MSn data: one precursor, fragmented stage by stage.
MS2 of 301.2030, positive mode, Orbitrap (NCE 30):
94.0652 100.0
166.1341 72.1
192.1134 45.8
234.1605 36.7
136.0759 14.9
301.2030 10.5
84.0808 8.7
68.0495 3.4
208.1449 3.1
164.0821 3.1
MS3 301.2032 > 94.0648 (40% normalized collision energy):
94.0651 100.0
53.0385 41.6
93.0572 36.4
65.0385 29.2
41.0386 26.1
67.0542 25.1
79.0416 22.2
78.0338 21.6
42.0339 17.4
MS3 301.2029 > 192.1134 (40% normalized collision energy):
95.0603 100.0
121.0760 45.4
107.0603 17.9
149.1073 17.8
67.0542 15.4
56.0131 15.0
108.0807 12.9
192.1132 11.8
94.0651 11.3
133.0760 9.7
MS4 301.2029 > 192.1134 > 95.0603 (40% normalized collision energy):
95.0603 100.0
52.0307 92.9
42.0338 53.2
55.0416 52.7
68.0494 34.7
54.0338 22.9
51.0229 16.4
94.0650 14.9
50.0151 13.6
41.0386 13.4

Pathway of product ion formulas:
C17H25N4O+ -(C11H17N3O)-> C6H8N+
C17H25N4O+ -(C7H11N)-> C10H14N3O+ -(C5H7NO)-> C5H7N2+
Give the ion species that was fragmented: [M+H]+
What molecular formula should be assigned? C17H24N4O
Output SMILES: CC(CC(=O)N1CCC(c2ccnn2C)CC1)n1cccc1
